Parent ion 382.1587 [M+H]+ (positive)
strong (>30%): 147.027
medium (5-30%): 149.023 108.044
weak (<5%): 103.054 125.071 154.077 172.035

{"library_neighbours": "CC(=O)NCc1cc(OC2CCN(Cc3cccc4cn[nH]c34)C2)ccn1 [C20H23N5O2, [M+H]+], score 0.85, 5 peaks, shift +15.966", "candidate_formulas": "C13H25ClFN7OS (+0.1 ppm), C21H23N3O2S (+0.9 ppm), C12H23F4N3O6 (-2.3 ppm), C14H24FN3O8 (-8.7 ppm), C18H24F5NS (-9.3 ppm); 92 CHNOPSFCl formulas within 10 ppm", "formula": "C21H23N3O2S", "smiles": "CC(=O)NCc1cc(OC2CCN(Cc3cc4ccccc4s3)C2)ccn1", "name": "N-{[4-({1-[(1-benzothiophen-2-yl)methyl]pyrrolidin-3-yl}oxy)pyridin-2-yl]methyl}acetamide", "instrument": "Bruker timsTOF Pro 2", "collision_energy": "60 eV", "ccs": "183.9"}
